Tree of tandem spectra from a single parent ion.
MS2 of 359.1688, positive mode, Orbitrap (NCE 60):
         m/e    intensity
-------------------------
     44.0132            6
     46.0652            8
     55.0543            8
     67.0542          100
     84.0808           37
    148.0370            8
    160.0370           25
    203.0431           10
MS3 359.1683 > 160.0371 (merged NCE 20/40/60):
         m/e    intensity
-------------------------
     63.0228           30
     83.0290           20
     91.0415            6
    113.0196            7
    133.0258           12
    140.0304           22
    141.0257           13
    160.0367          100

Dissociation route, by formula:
C16H22F3N4O2+ -(C9H17N3O2)-> C7H5F3N+
adduct	[M+H]+
formula	C16H21F3N4O2
smiles	O=C(NCC)C1(CNC(=O)NCc2cnccc2C(F)(F)F)CCC1
